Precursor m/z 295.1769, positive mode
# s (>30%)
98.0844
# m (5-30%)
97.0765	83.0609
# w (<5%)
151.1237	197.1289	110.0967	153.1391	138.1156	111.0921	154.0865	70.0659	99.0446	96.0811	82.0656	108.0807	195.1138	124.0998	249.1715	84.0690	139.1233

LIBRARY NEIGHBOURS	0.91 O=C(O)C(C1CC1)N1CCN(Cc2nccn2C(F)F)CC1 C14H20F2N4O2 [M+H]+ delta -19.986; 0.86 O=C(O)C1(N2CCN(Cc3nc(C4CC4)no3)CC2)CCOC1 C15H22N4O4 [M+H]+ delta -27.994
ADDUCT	[M+H]+
CANDIDATE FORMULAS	C14H22N4O3 (+1.5 ppm), C11H23FN4O4 (-2.4 ppm), C12H19FN8 (-7.0 ppm), C12H21F3N4O (+9.8 ppm); 14 CHNOPSFCl formulas within 10 ppm
FORMULA	C14H22N4O3
FRAGMENTS	98.0844 C5H10N2+, 97.0765 C5H9N2+, 83.0609 C4H7N2+
GROUPS	carboxylic acid; tertiary amine; piperazine
SMILES	CCc1nc(CN2CCN(C(C(=O)O)C3CC3)CC2)no1
NAME	2-cyclopropyl-2-{4-[(5-ethyl-1,2,4-oxadiazol-3-yl)methyl]piperazin-1-yl}acetic acid
INSTRUMENT	Bruker timsTOF Pro 2
COLLISION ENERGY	40 eV
CCS	171.3
